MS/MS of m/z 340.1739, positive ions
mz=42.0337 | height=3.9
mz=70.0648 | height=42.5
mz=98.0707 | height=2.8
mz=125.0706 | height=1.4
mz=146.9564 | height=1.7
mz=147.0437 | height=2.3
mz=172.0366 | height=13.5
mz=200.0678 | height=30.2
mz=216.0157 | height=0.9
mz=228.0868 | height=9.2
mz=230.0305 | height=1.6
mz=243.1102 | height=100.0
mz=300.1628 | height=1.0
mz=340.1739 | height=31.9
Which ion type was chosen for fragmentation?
[M+H]+
What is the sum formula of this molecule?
C16H20F3N5
Fragment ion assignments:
243.1102 C12H14F3N2+; 200.0678 C10H9F3N+; 70.0648 C4H8N+
What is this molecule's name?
1-[(4,5-dimethyl-4H-1,2,4-triazol-3-yl)methyl]-4-[3-(trifluoromethyl)phenyl]piperazine
SMILES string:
Cc1nnc(CN2CCN(c3cccc(C(F)(F)F)c3)CC2)n1C
MS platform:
Orbitrap ID-X
Which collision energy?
merged NCE 20/30/60
